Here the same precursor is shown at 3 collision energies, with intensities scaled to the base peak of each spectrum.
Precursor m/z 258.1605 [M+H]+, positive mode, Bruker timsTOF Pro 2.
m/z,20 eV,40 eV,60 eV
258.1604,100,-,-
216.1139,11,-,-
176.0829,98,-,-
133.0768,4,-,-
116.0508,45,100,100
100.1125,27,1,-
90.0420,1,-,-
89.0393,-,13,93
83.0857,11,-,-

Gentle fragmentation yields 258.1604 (C15H20N3O+) as the main ion, while stronger fragmentation makes 116.0508 (C8H6N+) the main ion.
{"fragments": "216.1139 C12H14N3O+, 176.0829 C9H10N3O+, 116.0508 C8H6N+, 100.1125 C6H14N+, 89.0393 C7H5+, 83.0857 C6H11+", "formula": "C15H19N3O", "smiles": "C=CCC(CC)NC(=O)NCc1cccc(C#N)c1", "name": "1-[(3-cyanophenyl)methyl]-3-(hex-5-en-3-yl)urea"}
